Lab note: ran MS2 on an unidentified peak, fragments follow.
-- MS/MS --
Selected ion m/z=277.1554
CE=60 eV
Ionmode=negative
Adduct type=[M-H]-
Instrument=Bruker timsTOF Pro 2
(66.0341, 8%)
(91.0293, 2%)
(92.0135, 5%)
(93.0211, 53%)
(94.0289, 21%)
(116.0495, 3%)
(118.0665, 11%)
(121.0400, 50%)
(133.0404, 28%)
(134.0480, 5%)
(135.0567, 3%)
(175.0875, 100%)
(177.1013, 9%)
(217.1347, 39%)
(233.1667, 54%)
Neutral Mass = 278.1630
Precursor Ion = C15H21N2O3-
Neutral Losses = CO2 (carbon dioxide) to 233.1667
Formula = C15H22N2O3
Smiles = CC(C)(C)C1CCN(C(=O)c2c[nH]c(C(=O)O)c2)CC1
